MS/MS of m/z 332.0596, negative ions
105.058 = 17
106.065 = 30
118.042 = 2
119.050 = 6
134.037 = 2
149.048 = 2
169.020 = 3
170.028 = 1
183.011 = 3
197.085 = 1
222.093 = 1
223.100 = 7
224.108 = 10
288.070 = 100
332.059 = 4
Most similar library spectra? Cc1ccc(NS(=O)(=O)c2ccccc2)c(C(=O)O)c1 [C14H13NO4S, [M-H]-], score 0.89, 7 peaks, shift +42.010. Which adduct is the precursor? [M-H]-. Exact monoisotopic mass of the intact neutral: 333.0671. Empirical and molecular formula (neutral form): C16H15NO5S. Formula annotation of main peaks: 288.070 C15H14NO3S-, 119.050 C8H7O-, 106.065 C7H8N-. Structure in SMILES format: Cc1cc(NS(=O)(=O)c2ccc3c(c2)CCO3)ccc1C(=O)O. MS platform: Bruker timsTOF Pro 2. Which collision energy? 40 eV. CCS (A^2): 178.2.
